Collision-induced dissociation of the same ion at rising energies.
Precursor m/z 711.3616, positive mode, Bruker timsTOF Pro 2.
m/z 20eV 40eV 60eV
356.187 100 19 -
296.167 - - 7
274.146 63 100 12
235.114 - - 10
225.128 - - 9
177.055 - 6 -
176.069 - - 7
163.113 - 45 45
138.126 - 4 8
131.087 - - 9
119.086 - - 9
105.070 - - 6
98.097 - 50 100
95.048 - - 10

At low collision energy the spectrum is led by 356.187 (C21H26NO4+); at high energy, 98.097 (C6H12N+) takes over.
1. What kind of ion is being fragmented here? [2M+H]+
2. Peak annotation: 356.187 C21H26NO4+, 274.146 C16H20NO3+, 163.113 C11H15O+, 98.097 C6H12N+
3. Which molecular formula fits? C21H25NO4
4. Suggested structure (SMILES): c1cc(C(=O)O)ccc1CCC(=O)N1CCCCCC1c1ccc(C)o1
